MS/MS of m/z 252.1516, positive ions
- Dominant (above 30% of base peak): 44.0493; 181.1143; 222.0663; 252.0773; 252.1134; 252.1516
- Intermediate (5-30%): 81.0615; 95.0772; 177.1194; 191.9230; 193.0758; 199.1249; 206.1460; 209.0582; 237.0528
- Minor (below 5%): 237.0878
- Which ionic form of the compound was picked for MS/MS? [M+H-2H2O]+
- From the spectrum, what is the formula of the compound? C11H22BN3O5
- MS2 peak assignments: 206.1460 C10H17BN3O+, 199.1249 C8H16BN2O3+, 181.1143 C8H14BN2O2+, 177.1194 C9H14BN2O+, 44.0493 C2H6N+
- Substructures: carboxylic acid; amide; primary amine; pyrrolidine
- SMILES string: CC(N)C(=O)N1CC(CCCB(O)O)C(N)(C(=O)O)C1
- Compound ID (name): Numidargistat
- Instrument: Orbitrap ID-X
- Which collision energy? merged NCE 20/45/60
